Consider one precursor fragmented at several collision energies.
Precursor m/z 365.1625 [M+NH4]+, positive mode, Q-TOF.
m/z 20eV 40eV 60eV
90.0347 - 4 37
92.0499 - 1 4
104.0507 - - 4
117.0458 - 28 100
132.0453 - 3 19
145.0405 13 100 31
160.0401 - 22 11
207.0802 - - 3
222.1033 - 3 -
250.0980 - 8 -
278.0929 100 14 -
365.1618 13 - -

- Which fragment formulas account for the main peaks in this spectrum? 117.0458 C7H5N2+, 90.0347 C6H4N+
- Which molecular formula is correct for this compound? C17H21N3O3S
- Predicted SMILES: N#Cc1ccccc1N1CCCN(C(=O)C2CCS(=O)(=O)C2)CC1
